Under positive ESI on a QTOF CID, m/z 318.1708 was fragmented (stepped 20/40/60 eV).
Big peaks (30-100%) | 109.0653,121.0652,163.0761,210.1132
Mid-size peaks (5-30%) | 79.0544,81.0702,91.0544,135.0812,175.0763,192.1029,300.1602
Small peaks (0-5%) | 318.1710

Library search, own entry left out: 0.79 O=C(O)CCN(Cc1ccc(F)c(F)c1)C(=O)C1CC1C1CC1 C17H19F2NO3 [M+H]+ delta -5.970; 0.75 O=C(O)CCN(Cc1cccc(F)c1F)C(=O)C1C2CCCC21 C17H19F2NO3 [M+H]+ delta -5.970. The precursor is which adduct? [M+H]+. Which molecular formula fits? C18H23NO4. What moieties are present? carboxylic acid, amide, methoxy, benzene ring. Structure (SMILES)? COc1ccccc1CC(CNC(=O)C1C2CCCC21)C(=O)O.
